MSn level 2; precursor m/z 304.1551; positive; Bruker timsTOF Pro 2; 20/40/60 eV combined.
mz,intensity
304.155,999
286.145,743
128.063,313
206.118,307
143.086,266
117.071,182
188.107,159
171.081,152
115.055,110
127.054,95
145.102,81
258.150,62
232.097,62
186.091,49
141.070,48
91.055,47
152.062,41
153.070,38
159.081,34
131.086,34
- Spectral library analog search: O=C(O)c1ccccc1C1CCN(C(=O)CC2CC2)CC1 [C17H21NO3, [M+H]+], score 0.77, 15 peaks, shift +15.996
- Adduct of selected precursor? [M+H]+
- So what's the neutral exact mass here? 303.1471
- MolecularFormula: C17H21NO4
- Identify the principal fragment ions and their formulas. 286.145 C17H20NO3+; 206.118 C12H16NO2+; 128.063 C10H8+
- Propose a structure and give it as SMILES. C1(O)CC(C(=O)N2CCC(c3ccccc3C(=O)O)CC2)C1
